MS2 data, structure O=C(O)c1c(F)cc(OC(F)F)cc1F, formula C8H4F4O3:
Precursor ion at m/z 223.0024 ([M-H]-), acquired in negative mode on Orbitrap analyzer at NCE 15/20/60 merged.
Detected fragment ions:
179.012: 1.00 "C7H3F4O-"
89.003: 0.53
109.010: 0.19 "C6H2FO-"
159.006: 0.06 "C7H2F3O-"
111.005: 0.06 "C6HF2-"
139.000: 0.06 "C7HF2O-"
90.999: 0.04 "C6F-"
118.994: 0.04
